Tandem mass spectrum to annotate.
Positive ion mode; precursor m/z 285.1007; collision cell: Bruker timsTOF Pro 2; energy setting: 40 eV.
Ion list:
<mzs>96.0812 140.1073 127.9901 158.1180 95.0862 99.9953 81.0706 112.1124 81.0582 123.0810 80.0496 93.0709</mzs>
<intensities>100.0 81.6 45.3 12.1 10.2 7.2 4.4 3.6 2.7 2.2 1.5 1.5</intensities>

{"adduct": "[M+H]+", "formula": "C13H17ClN2O3", "smiles": "C(CC1CCCN(C(=O)c2cc(Cl)c[nH]2)C1)C(=O)O"}
